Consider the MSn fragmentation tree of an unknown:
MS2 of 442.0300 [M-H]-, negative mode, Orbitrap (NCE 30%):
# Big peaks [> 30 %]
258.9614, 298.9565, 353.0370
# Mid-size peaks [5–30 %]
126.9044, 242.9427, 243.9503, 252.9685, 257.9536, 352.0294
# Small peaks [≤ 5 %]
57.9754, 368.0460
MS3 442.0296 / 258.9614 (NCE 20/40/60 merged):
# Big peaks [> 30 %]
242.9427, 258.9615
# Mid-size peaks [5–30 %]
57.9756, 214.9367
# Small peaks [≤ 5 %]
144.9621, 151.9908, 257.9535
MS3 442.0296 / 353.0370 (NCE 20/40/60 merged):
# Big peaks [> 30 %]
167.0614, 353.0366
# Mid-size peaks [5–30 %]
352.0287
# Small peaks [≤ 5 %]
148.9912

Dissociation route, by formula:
C20H14Cl2N5OS-, minus C12H9NO gives C8H5Cl2N4S-
Suggest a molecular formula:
C20H15Cl2N5OS
What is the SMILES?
Nn1c(SCC(=O)Nc2ccc3ccccc3c2)nnc1-c1ccc(Cl)c(Cl)c1
